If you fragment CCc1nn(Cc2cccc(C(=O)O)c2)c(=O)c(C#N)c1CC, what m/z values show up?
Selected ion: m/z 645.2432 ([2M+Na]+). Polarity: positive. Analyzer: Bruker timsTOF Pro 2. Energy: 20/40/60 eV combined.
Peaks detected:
136.076: 9% (C8H10NO+); 294.123: 9% (C17H16N3O2+); 334.116: 100% (C17H17N3NaO3+)
